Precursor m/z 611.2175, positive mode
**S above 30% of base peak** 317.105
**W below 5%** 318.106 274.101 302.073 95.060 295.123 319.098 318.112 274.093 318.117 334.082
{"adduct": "[2M+Na]+", "formula": "C13H18N4O2S", "smiles": "Cc1nc(C2CCCN2C(=O)C2(NC(N)=O)CC2)cs1", "instrument": "Bruker timsTOF Pro 2", "collision_energy": "40 eV", "ccs": "237.0"}
